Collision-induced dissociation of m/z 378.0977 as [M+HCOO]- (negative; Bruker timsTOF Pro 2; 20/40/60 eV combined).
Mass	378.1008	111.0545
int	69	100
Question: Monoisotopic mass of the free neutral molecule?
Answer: 333.0993
Question: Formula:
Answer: C15H16ClN5O2
Question: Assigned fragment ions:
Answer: 111.0545 C5H7N2O-
Question: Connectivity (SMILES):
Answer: CCn1cc(OC2CN(c3ncc(C#N)cc3Cl)CC2O)cn1
